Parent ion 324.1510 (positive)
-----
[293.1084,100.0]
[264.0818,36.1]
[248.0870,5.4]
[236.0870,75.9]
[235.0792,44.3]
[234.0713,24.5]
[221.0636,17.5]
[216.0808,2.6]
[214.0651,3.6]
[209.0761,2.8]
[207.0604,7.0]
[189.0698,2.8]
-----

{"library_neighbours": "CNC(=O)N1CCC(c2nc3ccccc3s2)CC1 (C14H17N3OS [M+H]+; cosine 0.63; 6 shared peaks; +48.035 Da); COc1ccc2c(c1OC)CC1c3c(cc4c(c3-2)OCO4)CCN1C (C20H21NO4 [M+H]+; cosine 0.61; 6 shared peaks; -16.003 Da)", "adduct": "[M+H]+", "formula": "C19H18FN3O", "neutral_losses": "CH5N (methylamine) to 293.1084", "smiles": "CNCc1ccc(-c2[nH]c3cc(F)cc4c3c2CCNC4=O)cc1", "name": "Rucaparib", "instrument": "Orbitrap ID-X, MSn scans merged into one pseudo-MS2", "collision_energy": "NCE 15/20/40/60 merged"}
